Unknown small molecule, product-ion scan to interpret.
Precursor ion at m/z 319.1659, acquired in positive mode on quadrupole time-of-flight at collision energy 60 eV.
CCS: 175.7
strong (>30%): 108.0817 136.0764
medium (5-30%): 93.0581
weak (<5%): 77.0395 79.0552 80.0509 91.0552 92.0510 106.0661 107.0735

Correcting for [M+H]+, the parent compound comes out at 319.1659 - 1.0073 = 318.1586 Da.
Formula: C17H22N2O4, +2.1 ppm, RDBE 8 (one of 33 candidates at 10 ppm).
With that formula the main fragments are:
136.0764 C8H10NO+, loss of C9H13NO3
108.0817 C7H10N+, loss of C10H13NO4
93.0581 C6H7N+, loss of C11H16NO4
91.0552 C7H7+, loss of C10H16N2O4
Conclusion: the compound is Cc1cc(C)c(CC(=O)NC2CC3CC(C(=O)O)CC32)c(=O)[nH]1, formula C17H22N2O4.
